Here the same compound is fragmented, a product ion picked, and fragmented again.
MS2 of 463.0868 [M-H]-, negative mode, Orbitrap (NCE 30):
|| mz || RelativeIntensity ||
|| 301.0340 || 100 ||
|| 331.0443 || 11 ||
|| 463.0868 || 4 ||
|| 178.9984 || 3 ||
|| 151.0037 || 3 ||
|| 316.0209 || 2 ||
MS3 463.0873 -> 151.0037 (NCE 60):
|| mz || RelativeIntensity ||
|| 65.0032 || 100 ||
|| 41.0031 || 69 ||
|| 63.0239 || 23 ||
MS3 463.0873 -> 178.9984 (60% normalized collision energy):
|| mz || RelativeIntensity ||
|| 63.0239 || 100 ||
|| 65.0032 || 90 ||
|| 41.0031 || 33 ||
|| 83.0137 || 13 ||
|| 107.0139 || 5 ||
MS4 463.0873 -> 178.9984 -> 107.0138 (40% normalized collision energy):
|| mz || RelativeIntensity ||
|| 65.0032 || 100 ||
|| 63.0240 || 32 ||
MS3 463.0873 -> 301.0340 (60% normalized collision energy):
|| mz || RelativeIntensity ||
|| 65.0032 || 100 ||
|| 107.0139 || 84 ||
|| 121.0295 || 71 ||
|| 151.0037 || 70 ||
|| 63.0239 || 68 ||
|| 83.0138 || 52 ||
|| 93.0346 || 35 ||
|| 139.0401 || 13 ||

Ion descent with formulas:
C21H19O12- -(C6H10O5)-> C15H9O7-
Formula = C21H20O12
Smiles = O=c1c(O)c(-c2ccc(O)c(OC3OC(CO)C(O)C(O)C3O)c2)oc2cc(O)cc(O)c12
Name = quercetin-3'-glucoside
Reported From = Gossypium hirsutum, Gossypium arboreum
